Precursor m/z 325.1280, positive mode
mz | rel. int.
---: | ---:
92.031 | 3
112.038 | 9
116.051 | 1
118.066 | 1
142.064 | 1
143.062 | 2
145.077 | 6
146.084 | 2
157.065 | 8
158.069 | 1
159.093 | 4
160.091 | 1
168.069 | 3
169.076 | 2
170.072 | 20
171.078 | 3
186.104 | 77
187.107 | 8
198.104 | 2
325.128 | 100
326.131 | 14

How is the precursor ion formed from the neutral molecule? [M+H]+. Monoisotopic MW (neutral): 324.1198. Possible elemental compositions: C11H17N8O2P (-1.5 ppm), C15H15F3N4O (+2.9 ppm), C13H21FO8 (-4.1 ppm), C11H22Cl2N6O (-7.7 ppm); 53 CHNOPSFCl formulas within 10 ppm. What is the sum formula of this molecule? C15H15F3N4O. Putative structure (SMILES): Cc1cccc2ncnc(NC3CCN(CC(F)(F)F)C3=O)c12. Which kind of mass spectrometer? Bruker timsTOF Pro 2. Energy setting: stepped 20/40/60 eV. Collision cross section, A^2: 169.3.
